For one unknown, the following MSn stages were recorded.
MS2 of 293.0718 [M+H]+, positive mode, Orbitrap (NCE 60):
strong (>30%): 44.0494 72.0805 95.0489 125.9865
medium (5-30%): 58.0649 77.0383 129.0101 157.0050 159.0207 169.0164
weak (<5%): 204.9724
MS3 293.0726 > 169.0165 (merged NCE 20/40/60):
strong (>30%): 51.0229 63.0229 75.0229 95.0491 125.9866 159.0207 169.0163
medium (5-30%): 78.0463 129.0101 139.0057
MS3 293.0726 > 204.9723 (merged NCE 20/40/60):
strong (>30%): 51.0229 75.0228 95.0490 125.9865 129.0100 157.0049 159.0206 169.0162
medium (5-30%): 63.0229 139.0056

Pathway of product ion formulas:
C11H18ClN2O3S+ -(C4H12N2)-> C7H6ClO3S+
- What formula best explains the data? C11H17ClN2O3S
- Compound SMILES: CCNCCNS(=O)(=O)c1ccc(OC)c(Cl)c1
